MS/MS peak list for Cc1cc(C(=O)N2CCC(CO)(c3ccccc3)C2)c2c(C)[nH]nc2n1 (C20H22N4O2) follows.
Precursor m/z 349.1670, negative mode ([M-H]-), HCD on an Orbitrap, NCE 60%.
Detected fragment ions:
+++, 30-100% | 146.072 [C8H8N3-]
++, 5-30% | 41.998 [CNO-] / 145.064 [C8H7N3-] / 201.078 [C10H9N4O-]
